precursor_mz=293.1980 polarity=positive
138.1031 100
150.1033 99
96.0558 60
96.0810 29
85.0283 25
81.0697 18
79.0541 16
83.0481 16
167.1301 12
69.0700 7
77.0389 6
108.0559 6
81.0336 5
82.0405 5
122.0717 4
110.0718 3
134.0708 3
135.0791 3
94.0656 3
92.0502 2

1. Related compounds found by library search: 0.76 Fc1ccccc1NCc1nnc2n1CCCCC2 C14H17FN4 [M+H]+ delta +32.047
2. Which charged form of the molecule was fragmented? [M+H]+
3. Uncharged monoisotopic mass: 292.1899
4. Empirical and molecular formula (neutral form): C15H24N4O2
5. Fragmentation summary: 150.1033 C8H12N3+; 138.1031 C7H12N3+; 96.0558 C4H6N3+
6. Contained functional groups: amide
7. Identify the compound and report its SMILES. O=C(CCC1CCCO1)NCc1nnc2n1CCCCC2
8. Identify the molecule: 3-(oxolan-2-yl)-N-({5H,6H,7H,8H,9H-[1,2,4]triazolo[4,3-a]azepin-3-yl}methyl)propanamide
9. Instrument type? Bruker timsTOF Pro 2
10. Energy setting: 60 eV
11. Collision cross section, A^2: 168.2
